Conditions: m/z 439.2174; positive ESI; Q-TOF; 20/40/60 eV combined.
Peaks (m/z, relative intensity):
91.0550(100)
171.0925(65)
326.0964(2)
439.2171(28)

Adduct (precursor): [M+H]+. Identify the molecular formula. C24H30N4O2S. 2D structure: C1CCCC(N(C)S(=O)(=O)c2cccc(NCc3nccn3Cc3ccccc3)c2)C1.
